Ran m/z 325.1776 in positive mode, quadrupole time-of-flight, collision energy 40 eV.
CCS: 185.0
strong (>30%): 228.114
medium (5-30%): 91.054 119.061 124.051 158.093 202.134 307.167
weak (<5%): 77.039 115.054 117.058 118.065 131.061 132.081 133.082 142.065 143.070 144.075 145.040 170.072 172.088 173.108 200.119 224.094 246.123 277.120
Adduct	[M+H]+
Formula	C17H20N6O
Neutral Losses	H2O (water) to 307.167
Smiles	Cc1nc(C(=O)Nc2cnn(C)c2)nn1-c1ccccc1C(C)C
